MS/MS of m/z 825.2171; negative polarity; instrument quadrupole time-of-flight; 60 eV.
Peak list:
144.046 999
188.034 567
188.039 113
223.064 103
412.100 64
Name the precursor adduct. [2M-H]-
State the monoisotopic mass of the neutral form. 413.1142
Elemental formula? C21H20ClN3O4
Connectivity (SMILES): c12ccccc1NC(=O)C(CC(=O)N1CCN(C(=O)c3cccc(Cl)c3)CC1)O2
